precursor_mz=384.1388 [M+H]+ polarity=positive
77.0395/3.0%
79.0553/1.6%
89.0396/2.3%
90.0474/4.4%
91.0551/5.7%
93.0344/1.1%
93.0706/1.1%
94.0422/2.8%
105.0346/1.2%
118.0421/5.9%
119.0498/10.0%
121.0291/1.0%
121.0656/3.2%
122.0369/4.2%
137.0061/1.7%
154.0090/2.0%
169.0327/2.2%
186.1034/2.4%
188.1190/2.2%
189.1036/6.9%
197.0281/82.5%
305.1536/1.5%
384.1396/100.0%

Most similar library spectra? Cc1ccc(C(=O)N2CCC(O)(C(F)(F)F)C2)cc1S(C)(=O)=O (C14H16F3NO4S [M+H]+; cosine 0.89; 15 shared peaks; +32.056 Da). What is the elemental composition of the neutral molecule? C20H21N3O3S. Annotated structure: Cc1ccccc1-c1cc(NC(=O)c2ccc(C)c(S(C)(=O)=O)c2)n(C)n1. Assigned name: 3-methanesulfonyl-4-methyl-N-[1-methyl-3-(2-methylphenyl)-1H-pyrazol-5-yl]benzamide. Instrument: Bruker timsTOF Pro 2. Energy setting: stepped 20/40/60 eV. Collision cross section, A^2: 202.5.
